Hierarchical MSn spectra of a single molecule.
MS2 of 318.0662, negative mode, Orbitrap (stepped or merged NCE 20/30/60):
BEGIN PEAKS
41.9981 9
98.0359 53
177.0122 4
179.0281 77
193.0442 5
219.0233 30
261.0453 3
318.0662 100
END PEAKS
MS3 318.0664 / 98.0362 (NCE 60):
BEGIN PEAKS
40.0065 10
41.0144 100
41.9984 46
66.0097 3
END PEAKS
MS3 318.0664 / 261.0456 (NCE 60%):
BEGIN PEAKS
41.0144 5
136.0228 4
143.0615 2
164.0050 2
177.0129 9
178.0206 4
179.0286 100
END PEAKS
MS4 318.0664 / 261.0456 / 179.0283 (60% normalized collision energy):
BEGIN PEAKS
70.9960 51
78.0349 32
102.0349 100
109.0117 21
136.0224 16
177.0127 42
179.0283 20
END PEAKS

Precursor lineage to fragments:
C13H12N5O3S-, minus C10H8N2O2S gives C3H4N3O-
adduct	[M-H]-
formula	C13H13N5O3S
smiles	Cc1noc(NC(=O)Cn2cnc3sc(C)c(C)c3c2=O)n1
